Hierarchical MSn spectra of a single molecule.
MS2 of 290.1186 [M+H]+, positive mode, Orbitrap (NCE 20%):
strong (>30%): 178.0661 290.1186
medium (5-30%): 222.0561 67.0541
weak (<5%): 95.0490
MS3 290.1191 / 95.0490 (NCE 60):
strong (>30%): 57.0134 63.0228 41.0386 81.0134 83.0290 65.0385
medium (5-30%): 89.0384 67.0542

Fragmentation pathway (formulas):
C16H17FNO3+, minus C10H10FNO2 gives C6H7O+
1. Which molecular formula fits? C16H16FNO3
2. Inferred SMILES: O=C(O)c1ccc(F)c2c1CN(C(=O)C1CC=CC1)CC2
